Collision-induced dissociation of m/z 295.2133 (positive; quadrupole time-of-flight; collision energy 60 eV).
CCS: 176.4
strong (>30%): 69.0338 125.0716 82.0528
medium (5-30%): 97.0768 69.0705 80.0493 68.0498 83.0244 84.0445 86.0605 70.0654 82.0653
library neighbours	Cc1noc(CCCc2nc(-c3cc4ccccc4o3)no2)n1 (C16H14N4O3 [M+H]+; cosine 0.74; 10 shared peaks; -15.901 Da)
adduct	[M+H]+
neutral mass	294.2056
candidate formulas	C8H26N10S (-0.8 ppm), C15H26N4O2 (+1.5 ppm), C12H27FN4O3 (-2.4 ppm), C14H31ClN2O2 (-4.7 ppm), C13H25F3N4 (+9.8 ppm); 10 CHNOPSFCl formulas within 10 ppm
formula	C15H26N4O2
groups	urea
smiles	CCC1(CNC(=O)NCCCc2nc(C)no2)CCCC1
